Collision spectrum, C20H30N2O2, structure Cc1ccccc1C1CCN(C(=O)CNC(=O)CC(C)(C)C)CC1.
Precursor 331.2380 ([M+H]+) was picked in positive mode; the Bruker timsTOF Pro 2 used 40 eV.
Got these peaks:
peak_mz | rel_int | Annotation
233.1653 | 87 | C14H21N2O+
176.1439 | 1000 | C12H18N+
99.0809 | 84 | C6H11O+
84.0815 | 116 | C5H10N+
CCS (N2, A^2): 193.6
